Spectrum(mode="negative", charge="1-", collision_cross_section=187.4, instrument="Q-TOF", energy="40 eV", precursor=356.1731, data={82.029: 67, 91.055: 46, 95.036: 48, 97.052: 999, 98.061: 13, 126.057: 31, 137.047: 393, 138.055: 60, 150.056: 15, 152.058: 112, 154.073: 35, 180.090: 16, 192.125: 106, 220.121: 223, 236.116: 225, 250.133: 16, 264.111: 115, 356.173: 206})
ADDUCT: [M-H]-
FORMULA: C18H23N5O3
SMILES: Cn1ncnc1NC(=O)CN1CCCCC(OCc2ccccc2)C1=O
